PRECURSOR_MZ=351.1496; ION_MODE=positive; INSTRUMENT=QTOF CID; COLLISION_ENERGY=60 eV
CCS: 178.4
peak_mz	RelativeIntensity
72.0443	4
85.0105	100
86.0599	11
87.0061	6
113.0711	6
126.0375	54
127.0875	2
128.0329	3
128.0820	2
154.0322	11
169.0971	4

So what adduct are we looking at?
[M+H]+
Molecular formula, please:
C16H22N4O3S
Any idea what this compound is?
2-(2,5-dimethyl-1,3-thiazol-4-yl)-1-{2-[5-(propan-2-yl)-1,3,4-oxadiazol-2-yl]morpholin-4-yl}ethan-1-one
Write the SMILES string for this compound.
Cc1nc(CC(=O)N2CCOC(c3nnc(C(C)C)o3)C2)c(C)s1
